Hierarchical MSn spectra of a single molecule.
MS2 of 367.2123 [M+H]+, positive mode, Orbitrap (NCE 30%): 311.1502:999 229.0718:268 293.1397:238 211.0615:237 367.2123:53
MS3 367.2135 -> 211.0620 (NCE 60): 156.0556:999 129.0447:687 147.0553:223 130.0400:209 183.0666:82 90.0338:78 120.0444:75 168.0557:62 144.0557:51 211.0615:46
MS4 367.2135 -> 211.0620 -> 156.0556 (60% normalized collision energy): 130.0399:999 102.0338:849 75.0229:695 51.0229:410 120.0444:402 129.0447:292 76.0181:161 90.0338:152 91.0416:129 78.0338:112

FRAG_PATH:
C21H27N4O2+ -(C10H20O)-> C11H7N4O+ -(C2HNO)-> C9H6N3+
- State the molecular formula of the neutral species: C21H26N4O2
- Structure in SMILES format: CCC(C)OC(=O)c1c(N)n(C2CCCCC2)c2nc3ccccc3nc12
